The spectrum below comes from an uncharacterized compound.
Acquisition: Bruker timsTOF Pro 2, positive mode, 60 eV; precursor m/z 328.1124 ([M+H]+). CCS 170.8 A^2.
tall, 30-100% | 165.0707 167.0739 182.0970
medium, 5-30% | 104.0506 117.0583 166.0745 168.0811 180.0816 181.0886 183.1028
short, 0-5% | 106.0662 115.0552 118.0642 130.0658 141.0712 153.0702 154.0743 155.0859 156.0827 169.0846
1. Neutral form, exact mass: 327.1041
2. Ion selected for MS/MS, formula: C17H18N3O2S+
3. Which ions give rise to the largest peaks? 182.0970 C13H12N+; 181.0886 C13H11N+; 180.0816 C13H10N+; 167.0739 C12H9N+; 165.0707 C13H9+; 155.0859 C12H11+; 106.0662 C7H8N+; 104.0506 C7H6N+
4. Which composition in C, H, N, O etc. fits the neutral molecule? C17H17N3O2S
5. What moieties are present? aniline nitrogen, sulfonamide, benzene ring, imidazole
6. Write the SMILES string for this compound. CN(c1ccccc1-c1ccccc1)S(=O)(=O)c1cn(C)cn1
